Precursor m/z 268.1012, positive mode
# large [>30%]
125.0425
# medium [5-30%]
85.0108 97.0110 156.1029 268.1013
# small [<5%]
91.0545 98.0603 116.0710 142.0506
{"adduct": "[M+H]+", "formula": "C13H17NO3S", "smiles": "CC(C)(C(=O)N1CCC(C(=O)O)C1)c1cccs1", "name": "1-[2-methyl-2-(thiophen-2-yl)propanoyl]pyrrolidine-3-carboxylic acid", "instrument": "Bruker timsTOF Pro 2", "collision_energy": "20/40/60 eV combined", "ccs": "156.2"}
